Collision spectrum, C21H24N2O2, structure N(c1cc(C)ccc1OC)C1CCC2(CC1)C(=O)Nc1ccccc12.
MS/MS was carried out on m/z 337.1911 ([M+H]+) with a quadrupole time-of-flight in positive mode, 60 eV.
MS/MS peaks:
106.0656 Th / 221
123.0685 Th / 999
128.0500 Th / 431
130.0658 Th / 651
132.0451 Th / 295
134.0605 Th / 192
146.0607 Th / 391
158.0605 Th / 345
